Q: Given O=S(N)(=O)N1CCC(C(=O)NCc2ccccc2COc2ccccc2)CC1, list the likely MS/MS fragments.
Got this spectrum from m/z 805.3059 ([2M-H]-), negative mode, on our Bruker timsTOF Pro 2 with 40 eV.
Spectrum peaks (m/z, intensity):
peaks = [(77.965, 0.08, "NO2S-"), (308.108, 0.80, "C14H18N3O3S-"), (309.117, 0.06), (402.149, 1.00, "C20H24N3O4S-")]
Ion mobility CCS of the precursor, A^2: 274.8
